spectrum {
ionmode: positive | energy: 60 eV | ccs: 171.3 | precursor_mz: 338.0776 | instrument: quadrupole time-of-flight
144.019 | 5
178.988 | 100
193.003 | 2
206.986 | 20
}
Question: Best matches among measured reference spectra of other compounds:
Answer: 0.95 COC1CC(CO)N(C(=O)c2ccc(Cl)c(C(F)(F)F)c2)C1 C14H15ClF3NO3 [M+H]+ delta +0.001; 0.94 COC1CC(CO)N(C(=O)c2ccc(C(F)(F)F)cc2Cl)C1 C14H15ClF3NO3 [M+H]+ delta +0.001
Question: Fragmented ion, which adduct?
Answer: [M+H]+
Question: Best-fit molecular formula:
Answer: C14H15ClF3NO3
Question: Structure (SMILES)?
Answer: COC1CC(CO)N(C(=O)c2cc(Cl)cc(C(F)(F)F)c2)C1
Question: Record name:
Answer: [(2S,4R)-1-[3-chloro-5-(trifluoromethyl)benzoyl]-4-methoxypyrrolidin-2-yl]methanol
